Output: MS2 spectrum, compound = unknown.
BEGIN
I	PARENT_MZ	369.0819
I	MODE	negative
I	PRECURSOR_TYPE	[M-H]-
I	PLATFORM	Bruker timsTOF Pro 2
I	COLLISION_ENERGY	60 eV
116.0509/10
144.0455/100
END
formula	C20H16ClFN2O2
smiles	O=C(NC1CC(c2ccc(F)c(Cl)c2)C1)c1cc2ccccc2c(=O)[nH]1
